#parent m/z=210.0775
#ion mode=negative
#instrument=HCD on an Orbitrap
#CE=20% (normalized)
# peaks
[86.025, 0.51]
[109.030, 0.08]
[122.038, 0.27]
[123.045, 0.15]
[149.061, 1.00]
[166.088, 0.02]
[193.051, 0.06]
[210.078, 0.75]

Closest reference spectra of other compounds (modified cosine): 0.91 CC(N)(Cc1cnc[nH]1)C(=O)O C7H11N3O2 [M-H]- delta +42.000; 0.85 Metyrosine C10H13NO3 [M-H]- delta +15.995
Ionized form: [M-H]-
Give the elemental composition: C10H13NO4
Q: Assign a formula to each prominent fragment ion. 149.061 C9H9O2-; 123.045 C7H7O2-; 122.038 C7H6O2-; 109.030 C6H5O2-; 86.025 C3H4NO2-
Compound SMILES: CC(N)(Cc1ccc(O)c(O)c1)C(=O)O
Compound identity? methyldopa
